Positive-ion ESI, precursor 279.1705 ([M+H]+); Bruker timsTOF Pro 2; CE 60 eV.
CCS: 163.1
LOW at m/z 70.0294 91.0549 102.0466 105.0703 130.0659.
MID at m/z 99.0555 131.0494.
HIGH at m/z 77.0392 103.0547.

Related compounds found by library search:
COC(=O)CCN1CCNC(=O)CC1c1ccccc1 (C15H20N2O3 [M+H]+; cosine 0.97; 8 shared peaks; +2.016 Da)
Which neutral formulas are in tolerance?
C15H22N2O3 (+0.7 ppm), C13H24F2N2S (+1.4 ppm), C13H27O4P (-5.3 ppm), C13H19FN6 (-8.3 ppm); 13 CHNOPSFCl formulas within 10 ppm
Suggest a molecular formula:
C15H22N2O3
For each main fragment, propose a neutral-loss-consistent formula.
131.0494 C9H7O+, 103.0547 C8H7+, 77.0392 C6H5+
SMILES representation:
COCC(O)CN1CCNC(=O)CC1c1ccccc1
